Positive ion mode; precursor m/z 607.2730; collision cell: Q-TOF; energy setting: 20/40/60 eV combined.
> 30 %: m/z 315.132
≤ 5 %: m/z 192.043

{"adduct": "[2M+Na]+", "neutral_mass": "292.1423", "formula": "C15H20N2O4", "rdbe": "7", "smiles": "CC(C)Oc1ccc(C(=O)NC2CCCC2C(=O)O)cn1"}
